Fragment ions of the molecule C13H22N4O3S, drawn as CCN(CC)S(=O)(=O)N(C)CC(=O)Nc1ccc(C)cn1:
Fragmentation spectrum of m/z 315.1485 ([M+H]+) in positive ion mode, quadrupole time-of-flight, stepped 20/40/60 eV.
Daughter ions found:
strong (>30%): 242.0597 171.0228 119.0607 92.0497
medium (5-30%): 315.1485 214.0649 179.0947 178.0978 149.0716 136.0476 135.0556 121.0763 109.0765 108.0116 107.0608 80.0494
CCS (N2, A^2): 171.0
